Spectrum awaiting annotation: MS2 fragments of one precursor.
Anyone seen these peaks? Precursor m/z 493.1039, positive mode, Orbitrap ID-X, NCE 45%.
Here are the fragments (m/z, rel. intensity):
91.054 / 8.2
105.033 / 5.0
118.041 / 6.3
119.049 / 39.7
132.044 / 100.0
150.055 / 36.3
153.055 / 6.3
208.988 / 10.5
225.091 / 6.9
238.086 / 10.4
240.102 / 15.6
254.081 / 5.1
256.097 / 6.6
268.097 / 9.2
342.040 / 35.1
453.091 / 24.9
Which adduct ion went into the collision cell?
[M+H]+
Neutral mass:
492.0967
Precursor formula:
C23H20F3N2O5S+
Assign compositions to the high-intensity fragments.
453.091 C23H18FN2O5S+; 342.040 C15H11F3NO3S+; 150.055 C8H8NO2+; 132.044 C8H6NO+; 119.049 C8H7O+
Annotation, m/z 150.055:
C8H8NO2+
Which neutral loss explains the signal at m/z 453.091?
F2H2
Anything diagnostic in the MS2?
105.033 = benzoyl, 91.054 = benzyl/tropylium
Candidate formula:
C23H19F3N2O5S
Calculate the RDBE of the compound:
14
Contained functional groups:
amide; sulfonamide; benzene ring; trifluoromethyl
Suggested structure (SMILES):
O=C(Nc1ccc2c(c1)OCCO2)c1ccc(CNS(=O)(=O)c2cccc(C(F)(F)F)c2)cc1
